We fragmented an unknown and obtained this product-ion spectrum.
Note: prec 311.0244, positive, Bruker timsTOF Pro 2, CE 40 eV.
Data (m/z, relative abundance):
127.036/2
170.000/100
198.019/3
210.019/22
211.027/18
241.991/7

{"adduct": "[M+H]+", "neutral_mass": "310.0158", "precursor_ion": "C12H9F2N4S2+", "fragments": "241.991 C10H6F2NS2+, 211.027 C10H7F2NS+, 210.019 C10H6F2NS+", "formula": "C12H8F2N4S2", "rdbe": "10", "groups": "thioether, benzene ring, thiazole, aryl fluoride", "name": "3-({[4-(2,6-difluorophenyl)-1,3-thiazol-2-yl]methyl}sulfanyl)-4H-1,2,4-triazole", "smiles": "Fc1cccc(F)c1-c1csc(CSc2nnc[nH]2)n1"}
